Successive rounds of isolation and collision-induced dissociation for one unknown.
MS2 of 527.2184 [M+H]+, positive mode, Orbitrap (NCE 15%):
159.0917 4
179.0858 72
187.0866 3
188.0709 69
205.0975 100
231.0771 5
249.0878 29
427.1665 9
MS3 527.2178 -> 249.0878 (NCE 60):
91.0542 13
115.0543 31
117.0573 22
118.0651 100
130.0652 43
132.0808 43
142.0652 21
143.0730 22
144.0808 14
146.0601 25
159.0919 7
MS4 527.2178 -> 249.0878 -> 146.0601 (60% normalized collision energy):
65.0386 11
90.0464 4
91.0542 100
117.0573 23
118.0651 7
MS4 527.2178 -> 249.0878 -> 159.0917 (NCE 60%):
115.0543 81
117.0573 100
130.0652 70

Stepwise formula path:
C31H31N2O6+ -(C19H18O2)-> C12H13N2O4+ -(C3H5NO3)-> C9H8NO+
C31H31N2O6+ -(C19H18O2)-> C12H13N2O4+ -(C2H2O4)-> C10H11N2+
formula: C31H30N2O6
class: Benzenoids > Fluorenes
smiles: CC(C)(C)OC(=O)n1cc(CC(NC(=O)OCC2c3ccccc3-c3ccccc32)C(=O)O)c2ccccc21
name: Fmoc-D-Trp(Boc)-OH
